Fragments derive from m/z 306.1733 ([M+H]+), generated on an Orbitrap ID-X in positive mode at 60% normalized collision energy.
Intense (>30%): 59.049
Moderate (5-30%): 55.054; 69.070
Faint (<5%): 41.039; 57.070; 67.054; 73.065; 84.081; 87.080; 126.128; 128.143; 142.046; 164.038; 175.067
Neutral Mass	305.1661
Precursor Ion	C14H28NO4S+
Fragments	69.070 C5H9+, 59.049 C3H7O+, 55.054 C4H7+
Diagnostic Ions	57.070 = butyl cation
Formula	C14H27NO4S
Rdbe	2
Groups	ester, methoxy, sulfonamide
Smiles	C1CC(C)CN(S(=O)(=O)CC(C)(C)C(=O)OC)C(C)C1
